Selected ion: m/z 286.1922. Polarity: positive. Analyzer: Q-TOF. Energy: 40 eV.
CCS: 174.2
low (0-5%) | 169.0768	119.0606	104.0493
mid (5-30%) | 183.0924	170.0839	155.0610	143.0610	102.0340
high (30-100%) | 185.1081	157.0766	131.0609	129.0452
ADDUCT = [M+H]+
FORMULA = C17H23N3O
FRAGMENTS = 185.1081 C12H13N2+, 157.0766 C10H9N2+, 131.0609 C8H7N2+
SMILES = CC1CN(C2CCN(c3ccc(C#N)cc3)CC2)CCO1
